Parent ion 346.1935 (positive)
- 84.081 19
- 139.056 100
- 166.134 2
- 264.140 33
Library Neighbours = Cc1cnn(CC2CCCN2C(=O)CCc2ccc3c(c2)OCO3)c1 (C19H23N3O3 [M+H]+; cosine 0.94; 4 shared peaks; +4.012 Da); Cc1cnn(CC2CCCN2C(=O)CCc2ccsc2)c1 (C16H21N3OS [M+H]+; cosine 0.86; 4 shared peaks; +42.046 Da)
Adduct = [M+H]+
Formula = C19H24FN3O2
Rdbe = 9
Groups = amide, methoxy, benzene ring, pyrrolidine, pyrazole, aryl fluoride
Smiles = COc1ccc(CCC(=O)N2CCCC2Cn2cc(C)cn2)cc1F
Instrument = Bruker timsTOF Pro 2
Collision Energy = 40 eV
Ccs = 176.8
